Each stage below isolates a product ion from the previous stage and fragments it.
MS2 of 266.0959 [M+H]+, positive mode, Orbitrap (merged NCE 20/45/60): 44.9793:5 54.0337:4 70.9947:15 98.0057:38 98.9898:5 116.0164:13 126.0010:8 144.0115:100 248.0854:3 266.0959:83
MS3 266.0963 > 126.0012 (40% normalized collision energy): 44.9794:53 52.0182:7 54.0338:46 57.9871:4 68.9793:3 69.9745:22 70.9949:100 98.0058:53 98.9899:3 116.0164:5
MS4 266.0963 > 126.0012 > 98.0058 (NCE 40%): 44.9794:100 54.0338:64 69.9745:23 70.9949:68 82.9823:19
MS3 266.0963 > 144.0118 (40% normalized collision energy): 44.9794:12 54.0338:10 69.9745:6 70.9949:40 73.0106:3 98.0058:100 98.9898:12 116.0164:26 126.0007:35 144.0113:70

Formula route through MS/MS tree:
C12H16N3O2S+ -(C7H12N2O)-> C5H4NOS+ -(CO)-> C4H4NS+
1. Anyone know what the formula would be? C12H15N3O2S
2. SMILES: Cc1cc(C(=O)N2CCC3(CNC(=O)C3)C2)ns1
